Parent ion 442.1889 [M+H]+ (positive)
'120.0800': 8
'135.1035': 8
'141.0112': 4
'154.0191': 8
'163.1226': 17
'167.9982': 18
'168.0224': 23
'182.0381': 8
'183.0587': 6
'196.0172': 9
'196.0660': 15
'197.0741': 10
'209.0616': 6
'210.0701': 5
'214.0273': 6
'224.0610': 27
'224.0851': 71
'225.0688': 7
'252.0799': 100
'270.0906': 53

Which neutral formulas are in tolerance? C21H32Cl2F3NO (+0.7 ppm), C19H31ClF3N3OS (-2.8 ppm), C18H32FNO8S (-3.7 ppm), C22H27N5O3S (-4.2 ppm); 82 CHNOPSFCl formulas within 5 ppm. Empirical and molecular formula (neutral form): C22H27N5O3S. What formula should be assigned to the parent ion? C22H28N5O3S+. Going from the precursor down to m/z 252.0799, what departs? C11H14N2O. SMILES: CC(C)CN1C(=O)CSc2cnn(CC(=O)N3CCN(c4ccccc4)CC3)c(=O)c21. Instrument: Orbitrap ID-X. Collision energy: 60% (normalized).
